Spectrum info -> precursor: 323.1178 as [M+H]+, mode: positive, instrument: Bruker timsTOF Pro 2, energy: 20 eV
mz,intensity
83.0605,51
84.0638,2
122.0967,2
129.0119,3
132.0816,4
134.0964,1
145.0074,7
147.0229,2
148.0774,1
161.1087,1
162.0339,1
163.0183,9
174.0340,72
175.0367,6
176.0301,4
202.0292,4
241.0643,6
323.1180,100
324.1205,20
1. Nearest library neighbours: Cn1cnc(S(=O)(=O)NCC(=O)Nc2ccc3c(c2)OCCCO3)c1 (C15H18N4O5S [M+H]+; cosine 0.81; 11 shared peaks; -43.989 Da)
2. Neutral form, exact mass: 322.1100
3. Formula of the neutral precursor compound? C14H18N4O3S
4. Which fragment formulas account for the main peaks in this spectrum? 241.0643 C10H13N2O3S+, 145.0074 C4H5N2O2S+, 132.0816 C9H10N+, 83.0605 C4H7N2+
5. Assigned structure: c1(S(=O)(=O)NCC(=O)Nc2ccc(CC)cc2)cn(C)cn1
6. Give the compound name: N-(4-ethylphenyl)-2-(1-methyl-1H-imidazole-4-sulfonamido)acetamide
